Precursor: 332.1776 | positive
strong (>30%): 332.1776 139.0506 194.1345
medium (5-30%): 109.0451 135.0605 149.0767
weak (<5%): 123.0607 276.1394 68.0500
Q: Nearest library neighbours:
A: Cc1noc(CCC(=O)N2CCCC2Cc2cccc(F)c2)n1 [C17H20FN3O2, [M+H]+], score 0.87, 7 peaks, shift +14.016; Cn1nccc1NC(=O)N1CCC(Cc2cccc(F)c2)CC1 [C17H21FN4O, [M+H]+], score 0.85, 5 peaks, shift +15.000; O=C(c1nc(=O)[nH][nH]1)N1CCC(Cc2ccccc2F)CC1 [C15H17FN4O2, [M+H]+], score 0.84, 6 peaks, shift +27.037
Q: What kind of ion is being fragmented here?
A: [M+H]+
Q: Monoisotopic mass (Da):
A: 331.1696
Q: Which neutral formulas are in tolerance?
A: C13H25F4N3S (-0.6 ppm), C18H22FN3O2 (+2.2 ppm), C10H21N9O4 (-4.0 ppm); 36 CHNOPSFCl formulas within 10 ppm
Q: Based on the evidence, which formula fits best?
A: C18H22FN3O2
Q: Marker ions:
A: 109.0451 = fluorobenzyl
Q: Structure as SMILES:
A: Cc1noc(CCC(=O)N2CCCC(c3ccc(F)cc3)CC2)n1
Q: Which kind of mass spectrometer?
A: Bruker timsTOF Pro 2
Q: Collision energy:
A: 20/40/60 eV combined
Q: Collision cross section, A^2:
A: 177.8
